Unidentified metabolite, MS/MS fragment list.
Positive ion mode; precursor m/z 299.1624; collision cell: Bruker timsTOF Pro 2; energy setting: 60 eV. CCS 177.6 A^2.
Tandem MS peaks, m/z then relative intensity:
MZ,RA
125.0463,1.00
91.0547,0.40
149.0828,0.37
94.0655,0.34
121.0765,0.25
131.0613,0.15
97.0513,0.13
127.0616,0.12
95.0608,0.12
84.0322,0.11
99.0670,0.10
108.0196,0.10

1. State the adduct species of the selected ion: [M+H]+
2. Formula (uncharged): C15H18N6O
3. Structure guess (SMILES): c1(-c2nc(-c3ccc(C)cc3)no2)c(NC(C)C)n[nH]c1N
4. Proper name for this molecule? 4-[3-(4-methylphenyl)-1,2,4-oxadiazol-5-yl]-N3-(propan-2-yl)-1H-pyrazole-3,5-diamine
